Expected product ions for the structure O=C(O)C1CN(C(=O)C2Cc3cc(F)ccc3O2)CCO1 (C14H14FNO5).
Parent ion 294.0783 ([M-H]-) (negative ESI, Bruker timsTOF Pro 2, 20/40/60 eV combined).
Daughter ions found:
m/z = 130.050 rel = 7 label = C5H8NO3-; m/z = 135.025 rel = 8 label = C8H4FO-; m/z = 137.040 rel = 9; m/z = 149.041 rel = 16 label = C9H6FO-; m/z = 176.052 rel = 16 label = C10H7FNO-; m/z = 206.062 rel = 47 label = C11H9FNO2-; m/z = 250.088 rel = 64 label = C13H13FNO3-; m/z = 294.078 rel = 100 label = C14H13FNO5-
